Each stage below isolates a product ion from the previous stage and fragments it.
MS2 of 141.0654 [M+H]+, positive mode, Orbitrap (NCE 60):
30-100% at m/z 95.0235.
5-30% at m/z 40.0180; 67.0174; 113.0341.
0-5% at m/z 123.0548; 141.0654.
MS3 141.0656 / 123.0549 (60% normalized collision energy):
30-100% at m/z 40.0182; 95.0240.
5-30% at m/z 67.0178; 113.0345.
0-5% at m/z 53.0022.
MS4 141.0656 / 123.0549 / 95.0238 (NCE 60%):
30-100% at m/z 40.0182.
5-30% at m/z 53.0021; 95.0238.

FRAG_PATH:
C6H9N2O2+, minus H2O gives C6H7N2O+, minus C2H4 gives C4H3N2O+
{"formula": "C6H8N2O2", "smiles": "CCn1ccc(C(=O)O)n1"}
